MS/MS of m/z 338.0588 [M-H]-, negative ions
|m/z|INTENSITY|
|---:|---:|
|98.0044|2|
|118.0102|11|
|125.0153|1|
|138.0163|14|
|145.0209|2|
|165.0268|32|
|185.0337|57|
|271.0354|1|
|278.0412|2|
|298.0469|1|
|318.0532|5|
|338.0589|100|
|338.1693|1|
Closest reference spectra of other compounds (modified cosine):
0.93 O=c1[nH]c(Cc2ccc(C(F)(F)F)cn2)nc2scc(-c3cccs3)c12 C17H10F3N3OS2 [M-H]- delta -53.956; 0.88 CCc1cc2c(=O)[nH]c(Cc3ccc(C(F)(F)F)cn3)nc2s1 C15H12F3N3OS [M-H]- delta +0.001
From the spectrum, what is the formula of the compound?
C15H12F3N3OS
Key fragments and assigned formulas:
318.0532 C15H10F2N3OS-, 138.0163 C7H2F2N-, 118.0102 C7HFN-
Molecular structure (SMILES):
Cc1sc2nc(Cc3ccc(C(F)(F)F)cn3)[nH]c(=O)c2c1C
Instrument:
Bruker timsTOF Pro 2
Energy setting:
20/40/60 eV combined
CCS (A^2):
173.5
